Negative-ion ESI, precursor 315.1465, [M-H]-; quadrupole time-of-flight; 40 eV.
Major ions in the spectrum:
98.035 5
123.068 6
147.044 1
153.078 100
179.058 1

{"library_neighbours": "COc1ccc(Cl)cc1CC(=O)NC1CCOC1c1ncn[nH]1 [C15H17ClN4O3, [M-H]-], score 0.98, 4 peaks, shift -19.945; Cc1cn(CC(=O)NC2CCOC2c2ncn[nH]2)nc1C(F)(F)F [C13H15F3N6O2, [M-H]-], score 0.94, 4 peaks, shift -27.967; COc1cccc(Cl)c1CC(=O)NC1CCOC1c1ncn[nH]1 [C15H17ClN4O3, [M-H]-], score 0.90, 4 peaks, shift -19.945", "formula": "C16H20N4O3", "fragments": "153.078 C6H9N4O-; 123.068 C5H7N4-; 98.035 C3H4N3O-", "rdbe": "9", "smiles": "COc1ccc(C)cc1CC(=O)NC1CCOC1c1ncn[nH]1"}
